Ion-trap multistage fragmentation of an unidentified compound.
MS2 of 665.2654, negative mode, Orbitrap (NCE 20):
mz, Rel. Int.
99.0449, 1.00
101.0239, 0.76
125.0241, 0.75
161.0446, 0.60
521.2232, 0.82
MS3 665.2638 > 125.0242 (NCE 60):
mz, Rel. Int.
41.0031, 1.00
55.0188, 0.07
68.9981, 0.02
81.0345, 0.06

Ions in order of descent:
C29H45O17- -(C23H40O14)-> C6H5O3-
Adduct	[M-H]-
Formula	C29H46O17
Smiles	C=CC(C)(CCC=C(C)C(=O)OC)OC1OC(COC(=O)CC(C)(O)CC(=O)O)C(OC2OC(CO)C(O)C(O)C2O)C(O)C1O
